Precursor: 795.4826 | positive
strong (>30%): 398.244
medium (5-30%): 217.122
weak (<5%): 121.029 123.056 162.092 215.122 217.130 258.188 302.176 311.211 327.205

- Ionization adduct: [2M+H]+
- MONOISOTOPIC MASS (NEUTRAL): 397.2365
- Which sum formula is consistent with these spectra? C23H31N3O3
- Best-matching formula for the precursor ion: C46H63N6O6+
- Assigned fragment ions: 398.244 C23H32N3O3+, 302.176 C18H24NO3+, 217.122 C14H17O2+
- Compound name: 4-[4-(cyclohexylmethoxy)benzoyl]-2-(1-ethyl-1H-pyrazol-4-yl)morpholine
- Annotation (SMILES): CCn1cc(C2CN(C(=O)c3ccc(OCC4CCCCC4)cc3)CCO2)cn1
- Which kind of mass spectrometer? Bruker timsTOF Pro 2
- Collision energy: 20/40/60 eV combined
- Collision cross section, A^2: 289.2
